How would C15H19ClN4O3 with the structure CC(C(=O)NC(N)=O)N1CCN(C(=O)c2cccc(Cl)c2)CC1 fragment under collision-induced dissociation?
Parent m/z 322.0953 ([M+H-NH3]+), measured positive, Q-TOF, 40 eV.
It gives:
[111.000,42.5]; [138.995,100.0]; [182.037,2.3]; [208.053,8.9]; [251.096,2.1]
CCS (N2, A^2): 178.5
